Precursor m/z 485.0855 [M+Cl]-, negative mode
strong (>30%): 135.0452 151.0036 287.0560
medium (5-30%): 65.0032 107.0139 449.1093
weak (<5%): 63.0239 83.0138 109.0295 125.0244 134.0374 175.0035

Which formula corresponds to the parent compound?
C21H22O11
Identify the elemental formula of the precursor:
C21H22ClO11-
Main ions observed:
449.1093 C21H21O11-; 287.0560 C15H11O6-; 151.0036 C7H3O4-; 135.0452 C8H7O2-; 134.0374 C8H6O2-; 107.0139 C6H3O2-; 83.0138 C4H3O2-; 65.0032 C4HO-
What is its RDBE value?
11
Class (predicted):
Phenylpropanoids and polyketides > Flavonoids > Flavonoid glycosides
NP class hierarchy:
Shikimates and Phenylpropanoids; Flavonoids
Key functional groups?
ketone, phenol, alcohol, glycoside, benzene ring
Please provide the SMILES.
O=C1CC(c2ccc(O)c(O)c2)Oc2cc(OC3OC(CO)C(O)C(O)C3O)cc(O)c21
Identified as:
Eriodictyol-7-O-glucoside
From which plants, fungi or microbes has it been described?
Viscum coloratum, Viscum articulatum and others
Instrument:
Orbitrap ID-X, MSn scans merged into one pseudo-MS2
Which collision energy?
merged NCE 15/20/40/60
